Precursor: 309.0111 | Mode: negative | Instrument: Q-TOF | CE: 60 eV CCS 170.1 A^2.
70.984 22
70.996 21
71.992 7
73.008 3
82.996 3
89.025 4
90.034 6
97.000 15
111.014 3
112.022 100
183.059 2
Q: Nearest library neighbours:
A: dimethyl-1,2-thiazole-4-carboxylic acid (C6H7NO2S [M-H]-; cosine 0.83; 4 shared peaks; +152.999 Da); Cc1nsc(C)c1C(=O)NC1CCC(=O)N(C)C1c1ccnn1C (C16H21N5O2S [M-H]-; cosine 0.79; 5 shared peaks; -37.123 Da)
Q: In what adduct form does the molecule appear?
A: [M-H]-
Q: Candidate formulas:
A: C13H11ClN2O3S (+1.6 ppm), C11H4F6N2O2 (+2.2 ppm), C8H13F3O5S2 (+8.8 ppm); 92 CHNOPSFCl formulas within 10 ppm
Q: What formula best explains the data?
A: C13H11ClN2O3S
Q: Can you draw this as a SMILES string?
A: Cc1nc(CC(=O)Nc2cc(Cl)cc(C(=O)O)c2)cs1
